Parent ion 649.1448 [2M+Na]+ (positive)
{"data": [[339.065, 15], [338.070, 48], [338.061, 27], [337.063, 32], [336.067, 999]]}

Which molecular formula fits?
C17H15NO3S
Identify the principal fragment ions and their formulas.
336.067 C17H15NNaO3S+
Instrument:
Bruker timsTOF Pro 2
Which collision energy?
40 eV
CCS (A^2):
243.9
